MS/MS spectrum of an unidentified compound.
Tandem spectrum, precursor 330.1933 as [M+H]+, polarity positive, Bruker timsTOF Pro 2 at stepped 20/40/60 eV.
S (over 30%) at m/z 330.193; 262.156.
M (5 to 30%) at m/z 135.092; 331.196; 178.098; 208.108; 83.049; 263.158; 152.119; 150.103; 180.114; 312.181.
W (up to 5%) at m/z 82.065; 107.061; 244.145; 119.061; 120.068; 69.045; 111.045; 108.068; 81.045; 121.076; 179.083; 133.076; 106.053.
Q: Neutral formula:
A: C17H23N5O2
Q: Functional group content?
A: amide, piperidine, imidazole
Q: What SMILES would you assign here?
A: O=C(C1OCCC1Cn1ccnc1)N1CCC(c2ncc[nH]2)CC1
